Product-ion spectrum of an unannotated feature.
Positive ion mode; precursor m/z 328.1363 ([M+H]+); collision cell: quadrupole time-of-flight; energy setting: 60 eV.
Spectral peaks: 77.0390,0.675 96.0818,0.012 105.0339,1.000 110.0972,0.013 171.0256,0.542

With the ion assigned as [M+H]+, the free molecule has mass 328.1363 - 1.0073 = 327.1290.
Mass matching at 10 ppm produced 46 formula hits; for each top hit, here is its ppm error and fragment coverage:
C11H17N7O5 -0.3 ppm, 100%
C16H19F2NO4 +2.5 ppm, 100%
C15H17N7S +7.4 ppm, 100%
Coverage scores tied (C16H19F2NO4, C11H17N7O5); formula set to C16H19F2NO4 (+2.5 ppm, RDBE 7).
Diagnostic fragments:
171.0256 C8H5F2O2+, loss of C8H15NO2
105.0339 C7H5O+, loss of C9H15F2NO3
77.0390 C6H5+, loss of C10H15F2NO4; phenyl
Fragment-to-structure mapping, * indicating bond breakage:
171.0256 *Cc1cccc2c1OC(F)(F)O2
We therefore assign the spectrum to CC1CCC(C(=O)O)C(C)N1Cc1cccc2c1OC(F)(F)O2, a compound of formula C16H19F2NO4.
